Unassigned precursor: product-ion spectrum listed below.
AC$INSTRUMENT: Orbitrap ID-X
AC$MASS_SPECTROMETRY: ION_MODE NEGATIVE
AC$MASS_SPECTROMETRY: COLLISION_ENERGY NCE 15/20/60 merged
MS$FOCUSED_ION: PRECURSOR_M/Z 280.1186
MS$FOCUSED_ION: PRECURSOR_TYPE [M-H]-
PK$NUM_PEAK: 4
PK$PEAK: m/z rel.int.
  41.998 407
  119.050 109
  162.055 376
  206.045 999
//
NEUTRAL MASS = 281.1263
FRAGMENTS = 206.045 C10H8NO4-; 162.055 C9H8NO2-; 119.050 C8H7O-; 41.998 CNO-
DIAGNOSTIC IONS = 41.998 = cyanate
FORMULA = C14H19NO5
RDBE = 6
SMILES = CC(C)(C)OC(=O)NC(CC(=O)O)c1cccc(O)c1
